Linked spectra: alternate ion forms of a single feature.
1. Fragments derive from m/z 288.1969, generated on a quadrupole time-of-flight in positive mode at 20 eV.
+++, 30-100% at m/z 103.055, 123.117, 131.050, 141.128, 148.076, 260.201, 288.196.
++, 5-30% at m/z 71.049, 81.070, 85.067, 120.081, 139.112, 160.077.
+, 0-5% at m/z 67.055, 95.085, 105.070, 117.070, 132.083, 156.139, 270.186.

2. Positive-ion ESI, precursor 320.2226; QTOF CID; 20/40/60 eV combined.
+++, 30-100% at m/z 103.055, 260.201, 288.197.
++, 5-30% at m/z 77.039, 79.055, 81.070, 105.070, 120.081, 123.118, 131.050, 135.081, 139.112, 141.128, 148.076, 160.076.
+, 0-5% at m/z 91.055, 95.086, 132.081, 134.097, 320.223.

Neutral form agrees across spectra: 319.2158 from 288.1969 as [M+H-CH3OH]+; 319.2153 from 320.2226 as [M+H]+.
Q: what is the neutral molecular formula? C19H29NO3
Fragmentation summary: from the [M+H]+ precursor, 288.197 C18H26NO2+; 260.201 C17H26NO+; 148.076 C9H10NO+; 103.055 C8H7+; 81.070 C6H9+
Report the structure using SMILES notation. c1ccccc1C(C)(OC)C(=O)NCC1CCCOC1C(C)C
